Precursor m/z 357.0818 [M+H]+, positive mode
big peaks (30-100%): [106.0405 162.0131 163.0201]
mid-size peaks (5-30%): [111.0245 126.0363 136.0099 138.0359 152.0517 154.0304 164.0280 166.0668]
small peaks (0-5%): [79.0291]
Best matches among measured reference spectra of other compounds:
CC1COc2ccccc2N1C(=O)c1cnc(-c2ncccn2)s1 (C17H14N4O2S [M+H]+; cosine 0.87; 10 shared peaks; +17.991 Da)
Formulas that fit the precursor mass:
C17H13FN4O2S (+0.6 ppm), C16H17FO6S (+4.3 ppm), C10H16ClF2N6O2P (+4.6 ppm), C17H22ClO2PS (-6.0 ppm), C9H18ClFN8S2 (-6.5 ppm); 138 CHNOPSFCl formulas within 10 ppm
What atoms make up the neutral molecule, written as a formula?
C17H13FN4O2S
Fragment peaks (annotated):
166.0668 C9H9FNO+; 164.0280 C7H6N3S+; 163.0201 C9H4FO2+; 154.0304 C7H5FNO2+; 138.0359 C7H5FNO+; 111.0245 C6H4FO+; 79.0291 C4H3N2+
Can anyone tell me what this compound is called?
8-fluoro-2-methyl-4-[2-(pyrimidin-2-yl)-1,3-thiazole-5-carbonyl]-3,4-dihydro-2H-1,4-benzoxazine
Write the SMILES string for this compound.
CC1CN(C(=O)c2cnc(-c3ncccn3)s2)c2cccc(F)c2O1
MS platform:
Bruker timsTOF Pro 2
CE:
60 eV
Collision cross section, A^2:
179.7
